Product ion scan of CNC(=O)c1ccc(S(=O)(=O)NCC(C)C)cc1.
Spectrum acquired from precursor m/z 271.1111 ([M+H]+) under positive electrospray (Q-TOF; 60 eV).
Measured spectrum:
**intense, >30%** 75.023 [C6H3+],76.031 [C6H4+],77.039 [C6H5+],104.026 [C7H4O+]
**moderate, 5-30%** 65.039,74.015 [C6H2+],78.046 [C6H6+],92.049 [C6H6N+],93.033,103.018 [C7H3O+],105.058 [C7H7N+],117.058 [C8H7N+],120.044 [C7H6NO+],121.029,135.068 [C8H9NO+],138.985 [C6H3O2S+]
Collision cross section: 170.1
